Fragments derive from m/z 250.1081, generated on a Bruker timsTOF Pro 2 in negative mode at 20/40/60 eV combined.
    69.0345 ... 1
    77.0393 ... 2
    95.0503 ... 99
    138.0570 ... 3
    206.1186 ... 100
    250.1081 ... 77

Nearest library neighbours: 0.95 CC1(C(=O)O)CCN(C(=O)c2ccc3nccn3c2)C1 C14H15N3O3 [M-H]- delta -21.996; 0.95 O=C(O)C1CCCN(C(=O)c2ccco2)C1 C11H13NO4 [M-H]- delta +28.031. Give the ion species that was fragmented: [M-H]-. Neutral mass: 251.1158. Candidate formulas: C11H19F2NOS (-0.7 ppm), C13H17NO4 (-1.5 ppm), C7H18N5O3P (+2.6 ppm), C11H22FNS2 (-9.5 ppm); 10 CHNOPSFCl formulas within 10 ppm. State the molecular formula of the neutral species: C13H17NO4. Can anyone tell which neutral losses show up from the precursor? CO2 (carbon dioxide) to 206.1186. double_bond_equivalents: 6. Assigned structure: CCc1ccc(C(=O)N2CCC(C)(C(=O)O)C2)o1.
